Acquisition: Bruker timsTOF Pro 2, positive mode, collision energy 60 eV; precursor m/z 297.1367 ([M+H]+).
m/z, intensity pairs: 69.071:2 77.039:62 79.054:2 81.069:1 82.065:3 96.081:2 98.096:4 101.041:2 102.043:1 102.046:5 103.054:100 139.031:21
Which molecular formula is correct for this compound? C15H21ClN2O2
Report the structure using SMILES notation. CC(NC(=O)N1CCC(C)(O)CC1)c1cccc(Cl)c1
